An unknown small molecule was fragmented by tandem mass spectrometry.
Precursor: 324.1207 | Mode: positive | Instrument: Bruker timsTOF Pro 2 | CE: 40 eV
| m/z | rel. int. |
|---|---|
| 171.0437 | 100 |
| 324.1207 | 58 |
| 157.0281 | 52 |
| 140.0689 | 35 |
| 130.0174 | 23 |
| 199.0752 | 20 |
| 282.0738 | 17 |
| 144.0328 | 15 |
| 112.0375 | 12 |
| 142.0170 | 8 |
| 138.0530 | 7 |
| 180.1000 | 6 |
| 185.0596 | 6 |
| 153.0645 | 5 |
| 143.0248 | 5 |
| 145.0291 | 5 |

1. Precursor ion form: [M+H]+
2. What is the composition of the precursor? C12H18ClF3N5+
3. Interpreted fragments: 171.0437 C6H8ClN4+, 157.0281 C5H6ClN4+, 140.0689 C5H9F3N+
4. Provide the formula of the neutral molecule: C12H17ClF3N5
5. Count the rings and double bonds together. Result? 5
6. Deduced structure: CC1CN(CC(F)(F)F)CCN(c2ncnc(N)c2Cl)C1
